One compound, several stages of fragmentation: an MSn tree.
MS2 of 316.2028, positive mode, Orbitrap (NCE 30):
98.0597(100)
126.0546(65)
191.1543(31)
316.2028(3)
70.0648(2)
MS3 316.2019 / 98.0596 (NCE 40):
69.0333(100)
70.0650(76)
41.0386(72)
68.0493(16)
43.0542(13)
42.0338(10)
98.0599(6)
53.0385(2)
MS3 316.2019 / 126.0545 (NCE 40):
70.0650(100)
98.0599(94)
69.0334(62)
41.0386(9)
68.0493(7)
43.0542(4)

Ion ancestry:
C18H26N3O2+, minus C13H18N2O gives C5H8NO+
C18H26N3O2+, minus C12H18N2 gives C6H8NO2+
How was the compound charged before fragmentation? [M+H]+
Candidate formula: C18H25N3O2
What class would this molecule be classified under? Piperazines
Assigned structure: Cc1cccc(C)c1N1CCN(C(=O)CN2CCCC2=O)CC1
